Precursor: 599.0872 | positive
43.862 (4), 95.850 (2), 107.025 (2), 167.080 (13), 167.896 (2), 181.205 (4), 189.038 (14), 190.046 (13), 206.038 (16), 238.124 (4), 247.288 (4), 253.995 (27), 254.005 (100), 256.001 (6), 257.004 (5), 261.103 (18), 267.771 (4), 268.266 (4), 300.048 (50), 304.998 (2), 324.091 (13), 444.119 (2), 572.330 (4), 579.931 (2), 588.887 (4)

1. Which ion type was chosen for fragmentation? [2M+H]+
2. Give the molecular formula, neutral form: C11H13N3O3S2
3. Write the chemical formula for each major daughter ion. 254.005 C9H8N3O2S2+
4. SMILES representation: c1(S(=O)(=O)Nc2nncs2)cccc(COCC)c1
5. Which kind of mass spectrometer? Bruker timsTOF Pro 2
6. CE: 40 eV
7. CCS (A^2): 218.4
